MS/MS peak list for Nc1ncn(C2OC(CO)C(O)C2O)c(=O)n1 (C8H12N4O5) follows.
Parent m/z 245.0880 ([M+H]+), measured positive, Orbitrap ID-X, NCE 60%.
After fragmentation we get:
113.046 100 (C3H5N4O+),
86.035 51,
69.008 28,
45.045 23,
43.029 20,
71.024 12,
57.033 5 (C3H5O+),
55.018 4 (C3H3O+),
71.012 2 (C3H3O2+)
